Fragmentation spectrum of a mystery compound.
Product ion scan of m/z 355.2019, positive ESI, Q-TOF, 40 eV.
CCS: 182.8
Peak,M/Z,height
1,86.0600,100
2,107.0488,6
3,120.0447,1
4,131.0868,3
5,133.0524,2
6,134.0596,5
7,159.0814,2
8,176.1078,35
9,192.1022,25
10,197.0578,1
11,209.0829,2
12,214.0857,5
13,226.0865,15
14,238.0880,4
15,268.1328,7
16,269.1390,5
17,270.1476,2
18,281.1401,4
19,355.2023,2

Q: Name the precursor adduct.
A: [M+H]+
Q: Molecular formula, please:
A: C21H26N2O3
Q: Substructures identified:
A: amide; aniline nitrogen; benzene ring
Q: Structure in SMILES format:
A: CCNC(=O)COc1ccc(CN2CC(C)(C)Oc3ccccc32)cc1
